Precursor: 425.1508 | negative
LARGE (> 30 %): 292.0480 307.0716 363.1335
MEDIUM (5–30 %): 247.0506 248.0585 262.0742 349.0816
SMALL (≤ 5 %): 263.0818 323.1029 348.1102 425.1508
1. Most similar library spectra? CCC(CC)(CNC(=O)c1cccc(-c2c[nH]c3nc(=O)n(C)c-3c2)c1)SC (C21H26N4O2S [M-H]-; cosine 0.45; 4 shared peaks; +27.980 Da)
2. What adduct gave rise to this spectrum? [M-H]-
3. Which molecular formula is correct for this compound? C23H23FN2O5
4. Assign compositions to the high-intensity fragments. 363.1335 C21H19N2O4-, 349.0816 C19H13N2O5-, 348.1102 C20H16N2O4-, 307.0716 C17H11N2O4-, 263.0818 C16H11N2O2-
5. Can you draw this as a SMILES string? COc1ccc2c(c1)c(C(=O)Nc1cc(C(=O)OC(C)(C)C)ccc1F)cn2C(C)=O
6. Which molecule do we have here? CBP/p300-IN-1
7. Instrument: Orbitrap ID-X
8. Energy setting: stepped or merged NCE 20/30/60
